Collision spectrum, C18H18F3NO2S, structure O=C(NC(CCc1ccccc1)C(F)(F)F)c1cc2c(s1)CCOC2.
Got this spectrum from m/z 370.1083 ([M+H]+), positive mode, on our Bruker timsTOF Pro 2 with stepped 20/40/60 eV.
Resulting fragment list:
91.0550:6 109.0115:16 111.0272:5 137.0065:61 139.0023:3 141.0380:2 165.0516:5 167.0171:100[C8H7O2S+] 169.0143:6 185.0580:3[C10H8F3+] 370.1090:40[C18H19F3NO2S+]
